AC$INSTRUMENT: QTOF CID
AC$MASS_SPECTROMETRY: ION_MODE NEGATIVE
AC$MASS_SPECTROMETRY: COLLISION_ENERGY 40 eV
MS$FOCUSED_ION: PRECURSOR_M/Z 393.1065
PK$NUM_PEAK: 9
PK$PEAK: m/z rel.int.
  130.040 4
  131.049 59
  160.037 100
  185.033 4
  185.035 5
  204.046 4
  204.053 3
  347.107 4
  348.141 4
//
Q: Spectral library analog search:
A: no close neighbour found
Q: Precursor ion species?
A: [M+HCOO]-
Q: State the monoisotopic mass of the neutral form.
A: 348.1086
Q: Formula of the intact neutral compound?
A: C18H15F3N2O2
Q: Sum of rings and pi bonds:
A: 11
Q: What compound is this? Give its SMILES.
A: Cc1nc(C(F)(F)F)ccc1C(=O)NCCc1cc2ccccc2o1
